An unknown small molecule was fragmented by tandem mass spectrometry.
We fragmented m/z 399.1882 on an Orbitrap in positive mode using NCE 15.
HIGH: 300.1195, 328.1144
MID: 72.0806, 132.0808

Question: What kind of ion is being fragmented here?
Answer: [M+H]+
Question: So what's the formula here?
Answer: C23H24F2N2O2
Question: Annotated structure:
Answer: O=C(C1Cc2ccccc2CN1C(=O)Cc1ccc(C(F)F)cc1)N1CCCC1
